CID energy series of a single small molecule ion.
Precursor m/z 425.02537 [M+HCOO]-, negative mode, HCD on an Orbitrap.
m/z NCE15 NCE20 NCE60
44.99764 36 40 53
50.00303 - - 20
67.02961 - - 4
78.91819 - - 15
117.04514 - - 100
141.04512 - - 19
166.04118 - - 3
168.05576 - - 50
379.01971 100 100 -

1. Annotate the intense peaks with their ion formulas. 379.01971 C18H12BrN4O-; 168.05576 C10H6N3-; 141.04512 C9H5N2-; 78.91819 Br-; 50.00303 C3N-
2. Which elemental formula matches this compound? C18H13BrN4O
3. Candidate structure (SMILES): Cc1cc(NC(=O)c2cn(-c3ccc(C#N)cc3)cn2)ccc1Br
